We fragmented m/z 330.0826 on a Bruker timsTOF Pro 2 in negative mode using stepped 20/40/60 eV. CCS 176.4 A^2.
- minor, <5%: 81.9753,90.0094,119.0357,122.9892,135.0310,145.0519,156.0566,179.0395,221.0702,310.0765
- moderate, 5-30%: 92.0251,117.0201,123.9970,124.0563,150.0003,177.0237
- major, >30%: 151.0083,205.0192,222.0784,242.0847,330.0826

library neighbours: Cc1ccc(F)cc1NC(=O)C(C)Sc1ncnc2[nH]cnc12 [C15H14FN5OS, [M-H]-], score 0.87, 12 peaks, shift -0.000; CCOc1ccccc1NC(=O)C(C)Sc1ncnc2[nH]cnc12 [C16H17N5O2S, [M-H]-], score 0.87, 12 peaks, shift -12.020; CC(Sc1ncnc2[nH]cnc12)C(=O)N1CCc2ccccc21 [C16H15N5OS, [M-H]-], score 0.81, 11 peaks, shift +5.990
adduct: [M-H]-
neutral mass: 331.0903
formula: C15H14FN5OS
fragments: 205.0192 C8H5N4OS-, 151.0083 C5H3N4S-, 117.0201 C5HN4-
name: N-(2-fluoro-4-methylphenyl)-2-(9H-purin-6-ylsulfanyl)propanamide
smiles: Cc1ccc(NC(=O)C(C)Sc2ncnc3[nH]cnc23)c(F)c1
